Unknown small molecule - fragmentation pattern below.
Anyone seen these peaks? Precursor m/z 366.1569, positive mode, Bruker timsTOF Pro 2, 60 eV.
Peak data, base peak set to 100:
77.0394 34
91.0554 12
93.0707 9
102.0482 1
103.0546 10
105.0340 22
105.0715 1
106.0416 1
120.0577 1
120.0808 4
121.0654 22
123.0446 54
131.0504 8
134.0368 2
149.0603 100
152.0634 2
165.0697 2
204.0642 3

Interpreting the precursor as [M+H]+ gives M = 366.1569 - 1.0073, i.e. 365.1496 Da.
10 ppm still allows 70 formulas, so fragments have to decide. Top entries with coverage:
C16H20FN5O4 -0.8 ppm, 100%
C17H24N3O4P -2.2 ppm, 100%
C19H19N5O3 +2.3 ppm, 100%
C14H20ClN9O +4.6 ppm, 100%
C13H20N9O2P +5.1 ppm, 100%
Tie-break: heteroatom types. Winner C19H19N5O3 (+2.3 ppm, RDBE 13); runner-up C16H20FN5O4 needs more element kinds.
Interpretation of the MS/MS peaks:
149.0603 C9H9O2+, loss of C10H11N5O
131.0504 C9H7O+, loss of C10H13N5O2
123.0446 C7H7O2+, loss of C12H13N5O
121.0654 C8H9O+, loss of C11H11N5O2
105.0340 C7H5O+, loss of C12H15N5O2
103.0546 C8H7+, loss of C11H13N5O3
93.0707 C7H9+, loss of C12H11N5O3
91.0554 C7H7+, loss of C12H13N5O3; benzyl/tropylium
77.0394 C6H5+, loss of C13H15N5O3; phenyl
Likely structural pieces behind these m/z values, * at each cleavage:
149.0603 *Cc1ccc2c(c1)OCCO2
131.0504 *C(=O)C(*)Cc1ccccc1
103.0546 *C(*)Cc1ccccc1
93.0707 *Cc1ccccc1
Output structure O=C(NCc1ccc2c(c1)OCCO2)C(Cc1ccccc1)n1cnnn1, formula C19H19N5O3.
